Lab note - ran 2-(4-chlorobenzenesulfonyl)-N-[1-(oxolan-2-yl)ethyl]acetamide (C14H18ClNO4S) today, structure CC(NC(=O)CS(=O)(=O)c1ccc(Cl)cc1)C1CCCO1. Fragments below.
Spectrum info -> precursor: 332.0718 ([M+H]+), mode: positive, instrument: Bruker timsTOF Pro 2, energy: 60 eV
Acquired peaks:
Large, >30%: 111.0004 [C6H4Cl+] | Medium, 5-30%: 81.0710 [C6H9+]	79.0554 [C6H7+]	139.0060	75.0244 [C6H3+]	99.0817 [C6H11O+]	77.0396 [C6H5+] | Small, <5%: 74.0171
